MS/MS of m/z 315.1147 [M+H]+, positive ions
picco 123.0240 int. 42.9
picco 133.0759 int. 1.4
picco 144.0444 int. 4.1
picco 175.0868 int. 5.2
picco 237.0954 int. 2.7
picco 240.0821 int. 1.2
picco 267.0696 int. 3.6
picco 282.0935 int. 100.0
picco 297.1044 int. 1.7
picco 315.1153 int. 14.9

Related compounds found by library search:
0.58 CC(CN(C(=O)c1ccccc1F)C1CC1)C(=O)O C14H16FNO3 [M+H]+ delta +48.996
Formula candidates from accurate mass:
C11H21Cl2FN4O (-0.7 ppm), C9H17ClF2N6O2 (+1.5 ppm), C17H15FN2O3 (+2.4 ppm), C14H22ClF3S (-2.7 ppm); 26 CHNOPSFCl formulas within 5 ppm
Formula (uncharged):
C17H15FN2O3
Formula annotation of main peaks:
282.0935 C17H13FNO2+, 267.0696 C16H10FNO2+, 175.0868 C10H11N2O+, 123.0240 C7H4FO+
Proposed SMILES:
Cn1cc(C=CC(=O)c2cccc(F)c2)cc1C=CC(=O)NO
MS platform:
Orbitrap ID-X
CE:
NCE 20
